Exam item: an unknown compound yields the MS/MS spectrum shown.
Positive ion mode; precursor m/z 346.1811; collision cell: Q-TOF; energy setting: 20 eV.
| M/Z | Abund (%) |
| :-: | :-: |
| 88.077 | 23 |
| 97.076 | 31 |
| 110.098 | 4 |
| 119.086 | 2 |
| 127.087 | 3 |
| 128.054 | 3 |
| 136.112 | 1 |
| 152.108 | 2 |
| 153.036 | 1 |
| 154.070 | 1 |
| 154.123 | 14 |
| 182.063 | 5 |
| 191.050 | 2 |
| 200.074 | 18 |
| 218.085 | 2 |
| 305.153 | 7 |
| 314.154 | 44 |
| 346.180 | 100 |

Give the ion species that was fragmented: [M+H]+
Formula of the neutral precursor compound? C15H27N3O4S
Suggested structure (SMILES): COCCN(CCC#N)S(=O)(=O)N1CCCC2(CCOCC2)C1
